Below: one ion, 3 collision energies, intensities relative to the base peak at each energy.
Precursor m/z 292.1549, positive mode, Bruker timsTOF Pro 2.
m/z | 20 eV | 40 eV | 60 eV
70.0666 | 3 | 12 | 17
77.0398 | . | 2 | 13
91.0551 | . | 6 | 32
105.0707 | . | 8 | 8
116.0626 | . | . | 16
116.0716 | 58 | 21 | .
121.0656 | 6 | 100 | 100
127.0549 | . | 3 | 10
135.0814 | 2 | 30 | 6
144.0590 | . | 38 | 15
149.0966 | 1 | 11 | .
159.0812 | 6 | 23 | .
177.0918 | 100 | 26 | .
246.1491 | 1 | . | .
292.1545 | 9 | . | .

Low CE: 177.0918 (C11H13O2+) most intense. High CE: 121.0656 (C8H9O+) most intense.
Question: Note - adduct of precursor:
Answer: [M+H]+
Question: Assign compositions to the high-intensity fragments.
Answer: 177.0918 C11H13O2+; 159.0812 C11H11O+; 149.0966 C10H13O+; 144.0590 C10H8O+; 135.0814 C9H11O+; 127.0549 C10H7+; 121.0656 C8H9O+; 116.0716 C5H10NO2+
Question: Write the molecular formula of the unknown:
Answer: C16H21NO4
Question: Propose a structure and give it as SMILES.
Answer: COc1ccc(CCCC(=O)N2CCCC2C(=O)O)cc1
Question: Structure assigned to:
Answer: 1-[4-(4-methoxyphenyl)butanoyl]pyrrolidine-2-carboxylic acid
